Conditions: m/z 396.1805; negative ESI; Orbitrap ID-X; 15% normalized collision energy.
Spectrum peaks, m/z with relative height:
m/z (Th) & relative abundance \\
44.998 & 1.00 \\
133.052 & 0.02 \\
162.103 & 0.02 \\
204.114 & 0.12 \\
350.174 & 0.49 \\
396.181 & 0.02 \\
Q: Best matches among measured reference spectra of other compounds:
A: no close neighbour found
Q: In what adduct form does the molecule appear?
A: [M+HCOO]-
Q: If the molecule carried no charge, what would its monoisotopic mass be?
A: 351.1808
Q: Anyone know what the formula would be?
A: C18H21N7O
Q: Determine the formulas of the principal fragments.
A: 350.174 C18H20N7O-, 204.114 C11H14N3O-
Q: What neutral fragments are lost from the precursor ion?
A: CH2O2 (formic acid from the adduct) to 350.174
Q: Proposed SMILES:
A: N1(c2ccccn2)CCN(C(=O)CCNc2cnc3cnccn23)CC1
Q: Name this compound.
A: 3-({IMIDAZO[1,2-A]PYRAZIN-3-YL}AMINO)-1-[4-(PYRIDIN-2-YL)PIPERAZIN-1-YL]PROPAN-1-ONE
